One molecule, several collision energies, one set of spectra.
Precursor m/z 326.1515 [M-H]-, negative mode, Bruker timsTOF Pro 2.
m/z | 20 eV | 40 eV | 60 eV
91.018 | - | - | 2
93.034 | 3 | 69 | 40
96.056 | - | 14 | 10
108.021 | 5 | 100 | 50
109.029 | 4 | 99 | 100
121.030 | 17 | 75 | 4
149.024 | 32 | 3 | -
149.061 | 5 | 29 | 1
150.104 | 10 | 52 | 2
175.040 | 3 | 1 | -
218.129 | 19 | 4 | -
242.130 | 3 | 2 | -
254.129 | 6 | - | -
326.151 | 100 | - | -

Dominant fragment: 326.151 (C18H20N3O3-) at low energy, 109.029 (C6H5O2-) at high energy.
Q: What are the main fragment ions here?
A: 218.129 C12H16N3O-, 150.104 C8H12N3-, 149.061 C9H9O2-, 149.024 C8H5O3-, 121.030 C7H5O2-, 109.029 C6H5O2-, 96.056 C4H6N3-, 93.034 C6H5O-
Q: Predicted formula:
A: C18H21N3O3
Q: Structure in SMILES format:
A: Cc1cnn(CC2CC2)c1NC(=O)C1Oc2ccccc2OC1C
